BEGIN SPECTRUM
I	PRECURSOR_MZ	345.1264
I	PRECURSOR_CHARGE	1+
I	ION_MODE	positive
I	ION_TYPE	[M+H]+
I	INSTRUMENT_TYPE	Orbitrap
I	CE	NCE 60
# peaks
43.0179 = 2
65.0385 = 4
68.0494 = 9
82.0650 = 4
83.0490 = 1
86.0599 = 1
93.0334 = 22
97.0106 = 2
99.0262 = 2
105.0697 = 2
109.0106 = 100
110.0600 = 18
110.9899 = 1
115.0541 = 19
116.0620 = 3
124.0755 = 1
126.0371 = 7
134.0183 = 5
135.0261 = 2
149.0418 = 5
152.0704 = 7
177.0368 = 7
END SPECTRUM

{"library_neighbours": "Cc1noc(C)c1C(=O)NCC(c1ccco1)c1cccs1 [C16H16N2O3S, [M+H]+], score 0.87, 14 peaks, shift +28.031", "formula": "C18H20N2O3S", "fragments": "110.0600 C6H8NO+, 109.0106 C6H5S+, 93.0334 C6H5O+", "smiles": "Cc1noc(C)c1CCC(=O)NCC(c1ccsc1)c1ccco1"}
